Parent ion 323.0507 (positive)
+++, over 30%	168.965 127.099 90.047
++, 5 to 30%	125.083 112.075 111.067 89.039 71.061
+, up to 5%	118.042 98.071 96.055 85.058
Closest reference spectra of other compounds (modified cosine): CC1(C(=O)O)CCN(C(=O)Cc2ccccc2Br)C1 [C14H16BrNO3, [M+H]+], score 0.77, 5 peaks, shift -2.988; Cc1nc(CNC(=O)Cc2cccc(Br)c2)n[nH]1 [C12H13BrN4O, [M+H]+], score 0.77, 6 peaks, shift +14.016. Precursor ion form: [M+H]+. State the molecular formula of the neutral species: C13H15BrN4O. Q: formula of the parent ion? C13H16BrN4O+. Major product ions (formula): 168.965 C7H6Br+, 127.099 C5H11N4+, 125.083 C5H9N4+, 111.067 C4H7N4+, 98.071 C4H8N3+, 96.055 C4H6N3+, 90.047 C7H6+, 89.039 C7H5+. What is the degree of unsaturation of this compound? 8. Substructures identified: amide, benzene ring, aryl bromide. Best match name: 2-(4-bromophenyl)-N-(4,5-dimethyl-4H-1,2,4-triazol-3-yl)-N-methylacetamide. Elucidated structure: Cc1nnc(N(C)C(=O)Cc2ccc(Br)cc2)n1C. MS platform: Bruker timsTOF Pro 2. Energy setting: 60 eV. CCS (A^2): 169.5.
